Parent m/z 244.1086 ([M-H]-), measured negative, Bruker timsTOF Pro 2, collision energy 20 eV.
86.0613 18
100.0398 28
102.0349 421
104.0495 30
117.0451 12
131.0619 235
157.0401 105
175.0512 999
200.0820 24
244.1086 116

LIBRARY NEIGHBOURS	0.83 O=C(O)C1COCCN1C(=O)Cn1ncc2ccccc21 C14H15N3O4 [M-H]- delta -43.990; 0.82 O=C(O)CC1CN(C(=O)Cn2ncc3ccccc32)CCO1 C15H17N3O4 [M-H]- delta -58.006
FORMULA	C13H15N3O2
FRAGMENTS	157.0401 C9H5N2O-, 131.0619 C8H7N2-, 102.0349 C7H4N-
SMILES	N#Cc1ccc(NCC(=O)N2CCOCC2)cc1
